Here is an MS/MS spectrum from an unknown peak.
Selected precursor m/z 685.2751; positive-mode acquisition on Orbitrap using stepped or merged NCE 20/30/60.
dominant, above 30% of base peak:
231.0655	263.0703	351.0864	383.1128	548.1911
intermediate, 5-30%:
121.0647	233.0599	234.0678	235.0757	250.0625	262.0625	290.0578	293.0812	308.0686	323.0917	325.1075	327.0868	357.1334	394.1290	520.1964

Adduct [M+H]+ -> M = 685.2751 - 1.0073 = 684.2678 Da
Even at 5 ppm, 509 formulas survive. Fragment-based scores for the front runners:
C39H39ClF2N4O3 -0.1 ppm, 100%
C28H38F2N8O10 -0.1 ppm, 100%
C38H40N2O10 -0.7 ppm, 100%
Fragment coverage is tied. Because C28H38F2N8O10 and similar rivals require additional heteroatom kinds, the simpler C38H40N2O10 is chosen (-0.7 ppm; RDBE 20).
Identify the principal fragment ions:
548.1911 C30H30NO9+, loss of C8H11NO
383.1128 C21H19O7+, loss of C17H22N2O3
351.0864 C20H15O6+, loss of C18H26N2O4
263.0703 C17H11O3+, loss of C21H30N2O7
262.0625 C17H10O3+, loss of C21H31N2O7
231.0655 C13H11O4+, loss of C25H30N2O6
121.0647 C8H9O+, loss of C30H32N2O9
Spectrum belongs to C38H40N2O10 (C38H40N2O10); structure given as COc1cc(C2c3c(cc(OC)c(O)c3OC)C=C(C(=O)NCCc3ccc(O)cc3)C2C(=O)NCCc2ccc(O)cc2)cc(OC)c1O.
Predicted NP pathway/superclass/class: Shikimates and Phenylpropanoids / Lignans
